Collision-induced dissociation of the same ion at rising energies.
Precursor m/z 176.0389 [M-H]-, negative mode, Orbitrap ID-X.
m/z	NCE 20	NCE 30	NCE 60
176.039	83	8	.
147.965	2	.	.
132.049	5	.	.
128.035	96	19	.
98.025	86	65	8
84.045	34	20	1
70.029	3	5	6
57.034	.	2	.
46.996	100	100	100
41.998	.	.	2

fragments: 128.035 C5H6NO3-, 98.025 C4H4NO2-, 84.045 C4H6NO-, 46.996 CH3S-
formula: C6H11NO3S
class: Organic acids and derivatives / Carboxylic acids and derivatives
smiles: CSCCC(NC=O)C(=O)O
name: N-formyl-L-methionine
reported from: Phaseolus vulgaris, Caenorhabditis elegans
